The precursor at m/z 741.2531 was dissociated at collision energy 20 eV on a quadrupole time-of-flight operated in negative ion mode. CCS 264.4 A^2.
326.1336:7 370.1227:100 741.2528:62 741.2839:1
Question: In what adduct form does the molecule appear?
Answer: [2M-H]-
Question: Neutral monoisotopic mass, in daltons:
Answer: 371.1304
Question: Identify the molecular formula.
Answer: C19H21N3O3S
Question: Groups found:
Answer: carboxylic acid, amide, thioether, benzene ring, pyrazole
Question: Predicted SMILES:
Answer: O=C(O)c1ccn(-c2cccc(CNC(=O)C3CC4CCC(C3)S4)c2)n1
Question: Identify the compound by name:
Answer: 1-{3-[({8-thiabicyclo[3.2.1]octan-3-yl}formamido)methyl]phenyl}-1H-pyrazole-3-carboxylic acid
